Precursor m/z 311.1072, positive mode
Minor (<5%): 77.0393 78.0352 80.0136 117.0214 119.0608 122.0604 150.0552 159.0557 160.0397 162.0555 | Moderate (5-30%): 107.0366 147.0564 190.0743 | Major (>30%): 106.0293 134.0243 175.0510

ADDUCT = [M+H]+
FORMULA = C14H18N2O4S
FRAGMENTS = 190.0743 C10H10N2O2+, 175.0510 C9H7N2O2+, 147.0564 C8H7N2O+
DIAGNOSTIC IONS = 77.0393 = phenyl
SMILES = CCCCS(=O)(=O)Cc1nc2ccc(OC)cc2c(=O)[nH]1
INSTRUMENT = Bruker timsTOF Pro 2
COLLISION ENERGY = 60 eV
